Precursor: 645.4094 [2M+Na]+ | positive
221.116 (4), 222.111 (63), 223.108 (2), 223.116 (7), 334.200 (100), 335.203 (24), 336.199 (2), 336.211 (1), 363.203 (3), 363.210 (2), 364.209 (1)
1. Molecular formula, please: C17H29NO4
2. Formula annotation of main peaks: 334.200 C17H29NNaO4+; 222.111 C10H17NNaO3+; 221.116 C11H18NaO3+
3. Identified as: 3-methoxycyclohexyl 3-(cyclopentylformamido)butanoate
4. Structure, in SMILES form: C1CCC(C(=O)NC(C)CC(=O)OC2CCCC(OC)C2)C1
5. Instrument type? Bruker timsTOF Pro 2
6. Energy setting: 60 eV
7. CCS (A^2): 251.2
